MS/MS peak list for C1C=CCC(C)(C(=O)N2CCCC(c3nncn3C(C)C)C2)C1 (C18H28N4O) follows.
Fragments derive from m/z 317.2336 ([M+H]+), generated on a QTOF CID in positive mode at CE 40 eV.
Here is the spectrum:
95.0860 (1.00); 153.1141 (0.68); 195.1609 (0.51); 124.0876 (0.36); 166.1346 (0.08);
67.0553 (0.07); 151.0984 (0.06); 93.0705 (0.05); 138.1036 (0.02)
